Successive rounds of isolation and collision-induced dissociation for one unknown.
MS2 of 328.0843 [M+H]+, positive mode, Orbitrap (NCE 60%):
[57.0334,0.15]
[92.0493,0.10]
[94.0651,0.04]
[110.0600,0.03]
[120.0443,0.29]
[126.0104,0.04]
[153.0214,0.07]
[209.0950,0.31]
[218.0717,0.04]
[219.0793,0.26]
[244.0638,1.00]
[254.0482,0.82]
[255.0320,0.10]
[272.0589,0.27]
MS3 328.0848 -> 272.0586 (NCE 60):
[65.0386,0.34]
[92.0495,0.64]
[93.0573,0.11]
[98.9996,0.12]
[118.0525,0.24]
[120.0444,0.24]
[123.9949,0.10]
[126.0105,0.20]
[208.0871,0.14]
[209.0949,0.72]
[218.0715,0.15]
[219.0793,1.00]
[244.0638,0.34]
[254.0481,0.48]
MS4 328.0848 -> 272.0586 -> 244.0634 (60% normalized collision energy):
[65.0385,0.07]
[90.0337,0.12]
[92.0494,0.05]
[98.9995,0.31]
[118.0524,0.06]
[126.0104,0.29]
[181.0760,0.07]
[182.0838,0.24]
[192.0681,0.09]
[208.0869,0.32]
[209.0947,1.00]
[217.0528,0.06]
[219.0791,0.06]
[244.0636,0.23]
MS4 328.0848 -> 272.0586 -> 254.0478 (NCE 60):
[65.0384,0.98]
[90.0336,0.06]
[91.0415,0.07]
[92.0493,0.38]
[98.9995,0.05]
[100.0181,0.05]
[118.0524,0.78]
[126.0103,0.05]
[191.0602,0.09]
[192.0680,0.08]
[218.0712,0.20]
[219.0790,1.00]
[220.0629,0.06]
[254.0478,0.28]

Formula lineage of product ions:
C17H15ClN3O2+ -(C3H4O)-> C14H11ClN3O+ -(CO)-> C13H11ClN3+
C17H15ClN3O2+ -(C3H4O)-> C14H11ClN3O+ -(H2O)-> C14H9ClN3+
Q: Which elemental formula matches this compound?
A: C17H14ClN3O2
Q: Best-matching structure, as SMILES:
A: CCC(=O)Nc1ccccc1-c1nc2cc(Cl)ccc2[nH]c1=O
